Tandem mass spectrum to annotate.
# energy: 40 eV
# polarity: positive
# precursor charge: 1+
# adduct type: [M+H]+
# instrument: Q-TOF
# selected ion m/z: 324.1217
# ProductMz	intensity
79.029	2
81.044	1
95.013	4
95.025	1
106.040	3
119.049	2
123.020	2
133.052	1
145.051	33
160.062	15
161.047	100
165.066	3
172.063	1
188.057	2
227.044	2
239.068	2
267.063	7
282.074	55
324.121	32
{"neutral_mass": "323.1131", "precursor_ion": "C15H14N7O2+", "fragments": "282.074 C12H8N7O2+, 161.047 C7H5N4O+, 145.051 C7H5N4+", "neutral_losses": "C3H6 (propene) to 282.074", "formula": "C15H13N7O2", "rdbe": "13", "groups": "imidazole", "smiles": "c1(-c2nc(-c3cnc4cnccn34)no2)ccc(=O)n(CCC)n1"}
